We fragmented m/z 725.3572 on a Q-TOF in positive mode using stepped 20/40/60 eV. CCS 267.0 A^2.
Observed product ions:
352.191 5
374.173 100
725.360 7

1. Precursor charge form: [2M+Na]+
2. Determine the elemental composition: C22H25NO3
